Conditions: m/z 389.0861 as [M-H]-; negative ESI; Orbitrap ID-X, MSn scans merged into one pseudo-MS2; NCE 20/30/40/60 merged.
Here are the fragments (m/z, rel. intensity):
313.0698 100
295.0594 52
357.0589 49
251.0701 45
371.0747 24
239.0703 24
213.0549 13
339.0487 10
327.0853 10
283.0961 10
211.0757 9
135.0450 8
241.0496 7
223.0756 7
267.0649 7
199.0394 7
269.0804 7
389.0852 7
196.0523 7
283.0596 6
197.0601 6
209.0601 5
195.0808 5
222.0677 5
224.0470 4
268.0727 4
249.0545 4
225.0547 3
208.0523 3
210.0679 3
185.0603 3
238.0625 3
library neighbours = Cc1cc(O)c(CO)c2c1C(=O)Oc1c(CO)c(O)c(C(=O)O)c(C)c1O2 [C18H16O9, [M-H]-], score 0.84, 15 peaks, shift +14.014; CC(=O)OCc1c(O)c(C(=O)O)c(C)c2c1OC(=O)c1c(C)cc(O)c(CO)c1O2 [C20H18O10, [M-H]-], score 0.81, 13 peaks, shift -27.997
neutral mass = 390.0951
candidate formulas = C15H19F5O4S (+2.4 ppm), C16H13ClF2N8 (+3.6 ppm), C19H18O9 (-4.4 ppm); 94 CHNOPSFCl formulas within 5 ppm
formula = C19H18O9
neutral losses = CH4O (methanol) to 357.0589
class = Depsides and depsidones
smiles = COCc1c(O)c(C(=O)O)c(C)c2c1OC(=O)c1c(C)cc(O)c(CO)c1O2
